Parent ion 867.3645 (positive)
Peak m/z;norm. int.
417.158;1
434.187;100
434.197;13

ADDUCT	[2M+H]+
FORMULA	C20H27N5O4S
INSTRUMENT	Bruker timsTOF Pro 2
COLLISION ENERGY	40 eV
CCS	281.4
